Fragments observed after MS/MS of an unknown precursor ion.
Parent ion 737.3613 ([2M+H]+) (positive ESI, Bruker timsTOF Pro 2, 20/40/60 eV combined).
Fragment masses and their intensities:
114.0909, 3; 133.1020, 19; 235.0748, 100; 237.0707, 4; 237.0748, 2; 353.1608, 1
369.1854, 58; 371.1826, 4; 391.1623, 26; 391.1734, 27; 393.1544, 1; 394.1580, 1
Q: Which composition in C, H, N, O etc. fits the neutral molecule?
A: C18H28N2O4S
Q: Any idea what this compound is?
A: N-[2-(2,6-dimethylmorpholin-4-yl)-2-oxoethyl]-2,3,5,6-tetramethylbenzene-1-sulfonamide
Q: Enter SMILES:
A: Cc1cc(C)c(C)c(S(=O)(=O)NCC(=O)N2CC(C)OC(C)C2)c1C
